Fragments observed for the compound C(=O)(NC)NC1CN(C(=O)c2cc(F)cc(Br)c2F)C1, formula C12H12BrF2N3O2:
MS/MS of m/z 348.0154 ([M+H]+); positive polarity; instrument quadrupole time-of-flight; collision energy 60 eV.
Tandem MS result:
mz[82.029]=2.4, mz[112.012]=24.0, mz[190.931]=61.5 "C6H2BrF2+", mz[217.943]=2.5 "C7H3BrF2N+", mz[218.928]=100.0
Collision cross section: 167.6
